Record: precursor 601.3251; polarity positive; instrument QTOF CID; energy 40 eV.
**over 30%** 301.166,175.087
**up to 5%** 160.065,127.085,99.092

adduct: [2M+H]+
neutral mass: 300.1586
formula: C16H20N4O2
fragments: 301.166 C16H21N4O2+, 175.087 C10H11N2O+
rdbe: 9
smiles: CCCCc1noc(CNc2cccc3c2CCNC3=O)n1
